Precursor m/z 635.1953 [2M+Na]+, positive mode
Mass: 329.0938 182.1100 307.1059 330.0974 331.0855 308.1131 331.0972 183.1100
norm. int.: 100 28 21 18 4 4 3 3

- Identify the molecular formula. C15H18N2O3S
- SMILES: C#CCCCC(=O)Nc1ccc(C(=O)N=S(C)(C)=O)cc1
- Instrument: Bruker timsTOF Pro 2
- Which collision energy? 40 eV
- Collision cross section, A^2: 252.9
